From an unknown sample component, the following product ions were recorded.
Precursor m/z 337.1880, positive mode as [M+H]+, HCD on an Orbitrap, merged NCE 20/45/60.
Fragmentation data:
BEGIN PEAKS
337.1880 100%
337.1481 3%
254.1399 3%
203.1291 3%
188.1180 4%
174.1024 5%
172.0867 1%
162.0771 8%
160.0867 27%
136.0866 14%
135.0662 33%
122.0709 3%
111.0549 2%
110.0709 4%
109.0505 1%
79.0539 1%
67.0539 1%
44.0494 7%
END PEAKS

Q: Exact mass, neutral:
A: 336.1811
Q: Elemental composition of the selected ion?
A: C17H21N8+
Q: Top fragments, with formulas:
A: 162.0771 C7H8N5+; 160.0867 C9H10N3+; 136.0866 C7H10N3+; 135.0662 C6H7N4+; 44.0494 C2H6N+
Q: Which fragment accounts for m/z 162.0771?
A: C7H8N5+
Q: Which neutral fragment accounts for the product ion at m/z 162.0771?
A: C10H13N3
Q: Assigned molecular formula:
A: C17H20N8
Q: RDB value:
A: 12
Q: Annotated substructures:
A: aniline nitrogen, pyrrolidine, pyrimidine
Q: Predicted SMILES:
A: Cc1ccnc(N2CC3CN(c4cc(C)nc5ncnn45)CC3C2)n1
